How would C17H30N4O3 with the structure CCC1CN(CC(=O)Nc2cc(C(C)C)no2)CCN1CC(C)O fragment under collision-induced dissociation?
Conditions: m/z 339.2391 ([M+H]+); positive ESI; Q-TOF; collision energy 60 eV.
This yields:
68.013 38
70.065 9
72.081 4
82.065 20
83.060 6
84.081 22
86.097 11
96.081 4
97.076 9
98.097 10
100.076 15
102.091 9
110.097 6
111.092 100
112.112 6
125.108 11
126.115 10
139.124 6
156.126 18
185.164 3
